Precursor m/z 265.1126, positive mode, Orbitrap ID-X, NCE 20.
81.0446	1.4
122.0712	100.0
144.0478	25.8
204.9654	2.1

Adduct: [M]+
Formula: C12H17N4OS+
Class: Pyrimidines and pyrimidine derivatives
Np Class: Alkaloids / Nicotinic acid alkaloids
Smiles: Cc1ncc(C[n+]2csc(CCO)c2C)c(N)n1
Name: thiamine
